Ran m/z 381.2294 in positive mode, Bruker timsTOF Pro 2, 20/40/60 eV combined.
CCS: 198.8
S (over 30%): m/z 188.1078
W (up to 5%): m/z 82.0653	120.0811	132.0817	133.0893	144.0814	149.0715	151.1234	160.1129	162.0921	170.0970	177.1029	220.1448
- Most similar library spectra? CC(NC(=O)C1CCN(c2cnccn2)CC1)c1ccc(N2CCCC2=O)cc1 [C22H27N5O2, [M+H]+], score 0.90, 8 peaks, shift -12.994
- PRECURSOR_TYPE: [M+H]+
- Monoisotopic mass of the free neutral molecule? 380.2212
- Which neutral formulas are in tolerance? C15H28N10S (+0.6 ppm), C22H28N4O2 (+2.4 ppm), C18H36O6S (-3.0 ppm); 44 CHNOPSFCl formulas within 10 ppm
- Best-fit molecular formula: C22H28N4O2
- Any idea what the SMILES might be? CC(NC(=O)N1CCC(n2cccc2)CC1)c1ccc(N2CCCC2=O)cc1
